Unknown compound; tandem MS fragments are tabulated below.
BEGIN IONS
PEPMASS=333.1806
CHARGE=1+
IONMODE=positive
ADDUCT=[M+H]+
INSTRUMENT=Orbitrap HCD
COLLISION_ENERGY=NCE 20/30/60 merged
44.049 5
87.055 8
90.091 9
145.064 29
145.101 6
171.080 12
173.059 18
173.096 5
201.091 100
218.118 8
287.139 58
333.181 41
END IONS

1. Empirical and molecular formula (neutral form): C18H24N2O4
2. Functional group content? urea, benzene ring
3. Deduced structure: CCOCCN1C(=O)NC2c3cc(C)ccc3OC13CCCOC23
